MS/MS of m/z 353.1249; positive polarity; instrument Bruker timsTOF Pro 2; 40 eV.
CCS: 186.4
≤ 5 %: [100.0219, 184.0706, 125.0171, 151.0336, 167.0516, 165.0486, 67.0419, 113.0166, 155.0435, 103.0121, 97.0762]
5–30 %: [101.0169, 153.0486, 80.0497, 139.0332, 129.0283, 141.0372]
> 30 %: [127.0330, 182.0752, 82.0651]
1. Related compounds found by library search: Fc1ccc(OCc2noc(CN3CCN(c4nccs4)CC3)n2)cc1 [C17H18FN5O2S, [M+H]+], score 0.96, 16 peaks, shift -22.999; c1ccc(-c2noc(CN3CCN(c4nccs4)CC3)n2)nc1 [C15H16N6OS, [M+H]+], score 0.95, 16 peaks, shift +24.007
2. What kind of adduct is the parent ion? [M+H]+
3. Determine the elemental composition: C16H18F2N4OS
4. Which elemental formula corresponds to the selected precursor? C16H19F2N4OS+
5. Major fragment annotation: 182.0752 C8H12N3S+; 127.0330 C5H7N2S+; 82.0651 C5H8N+
6. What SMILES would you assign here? O=C(CCN1CCN(c2nccs2)CC1)Nc1ccc(F)c(F)c1
